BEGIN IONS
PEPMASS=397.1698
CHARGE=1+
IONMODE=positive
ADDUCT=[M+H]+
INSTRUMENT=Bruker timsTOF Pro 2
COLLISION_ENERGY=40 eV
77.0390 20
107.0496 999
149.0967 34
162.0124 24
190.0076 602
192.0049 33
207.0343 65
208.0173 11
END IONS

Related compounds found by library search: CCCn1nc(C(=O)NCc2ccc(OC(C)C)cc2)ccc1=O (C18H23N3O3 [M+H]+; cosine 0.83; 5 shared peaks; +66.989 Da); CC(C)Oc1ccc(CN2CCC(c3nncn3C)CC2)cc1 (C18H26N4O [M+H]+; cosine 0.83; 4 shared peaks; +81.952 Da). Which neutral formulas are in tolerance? C21H24N4O2S (+1.3 ppm), C13H28F4N4OS2 (-3.9 ppm), C16H27F6O2P (-7.0 ppm); 117 CHNOPSFCl formulas within 10 ppm. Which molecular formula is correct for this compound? C21H24N4O2S. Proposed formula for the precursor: C21H25N4O2S+. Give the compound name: N-{4-[4-(propan-2-yloxy)phenyl]butan-2-yl}-2-(pyrimidin-2-yl)-1,3-thiazole-4-carboxamide. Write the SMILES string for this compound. CC(CCc1ccc(OC(C)C)cc1)NC(=O)c1csc(-c2ncccn2)n1.
